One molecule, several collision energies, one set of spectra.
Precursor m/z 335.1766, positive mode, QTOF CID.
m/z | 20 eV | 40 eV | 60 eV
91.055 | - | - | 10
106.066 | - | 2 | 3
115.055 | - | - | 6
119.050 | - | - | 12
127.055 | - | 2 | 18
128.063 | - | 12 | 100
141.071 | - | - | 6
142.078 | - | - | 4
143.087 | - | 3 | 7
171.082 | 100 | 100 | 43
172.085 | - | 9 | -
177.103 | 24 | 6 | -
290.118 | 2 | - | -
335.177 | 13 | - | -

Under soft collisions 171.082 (C12H11O+) leads; under hard collisions 128.063 (C10H8+) leads.
Adduct	[M+H]+
Formula	C21H22N2O2
Smiles	Cc1ccc(-c2ccc(CNc3cccc(C(=O)N(C)C)c3)o2)cc1
